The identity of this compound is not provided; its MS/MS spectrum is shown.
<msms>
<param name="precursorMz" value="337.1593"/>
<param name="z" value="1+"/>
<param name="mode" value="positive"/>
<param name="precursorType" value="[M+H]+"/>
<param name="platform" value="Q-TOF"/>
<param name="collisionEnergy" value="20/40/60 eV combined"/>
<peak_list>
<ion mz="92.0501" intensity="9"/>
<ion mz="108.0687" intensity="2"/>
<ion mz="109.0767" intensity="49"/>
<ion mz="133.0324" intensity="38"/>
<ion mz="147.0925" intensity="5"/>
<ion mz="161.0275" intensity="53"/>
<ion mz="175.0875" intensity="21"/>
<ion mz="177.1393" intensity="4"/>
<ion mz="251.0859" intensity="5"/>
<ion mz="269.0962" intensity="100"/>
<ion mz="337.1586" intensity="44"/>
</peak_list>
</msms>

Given [M+H]+, one obtains M = 337.1593 - 1.0073 = 336.1520 Da.
Formula: C17H24N2O3S, +3.7 ppm, RDBE 7 (one of 47 candidates at 10 ppm).
The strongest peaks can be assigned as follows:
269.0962 C12H17N2O3S+, loss of C5H8
251.0859 C12H15N2O2S+, loss of C5H10O
175.0875 C10H11N2O+, loss of C7H14O2S
161.0275 C6H9O3S+, loss of C11H16N2
133.0324 C5H9O2S+, loss of C12H16N2O
109.0767 C6H9N2+, loss of C11H16O3S
92.0501 C6H6N+, loss of C11H19NO3S
Compound: c1(NC2CCCC2)cccc(NC(=O)CC2CCS(=O)(=O)C2)c1; Formula: C17H24N2O3S
